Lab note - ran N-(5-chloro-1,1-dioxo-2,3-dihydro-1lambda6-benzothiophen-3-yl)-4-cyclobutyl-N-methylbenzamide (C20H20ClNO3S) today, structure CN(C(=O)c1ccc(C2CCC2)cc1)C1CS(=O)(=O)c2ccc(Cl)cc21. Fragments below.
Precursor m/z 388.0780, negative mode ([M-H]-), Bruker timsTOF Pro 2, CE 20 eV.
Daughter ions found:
131.0861 [6] = C10H11-
192.0218 [33] = C10H7ClNO-
278.0751 [14] = C18H13ClN-
288.1424 [3] = C20H18NO-
296.0872 [4]
306.1055 [100] = C20H17ClN-
324.1166 [88] = C20H19ClNO-
388.0791 [38] = C20H19ClNO3S-
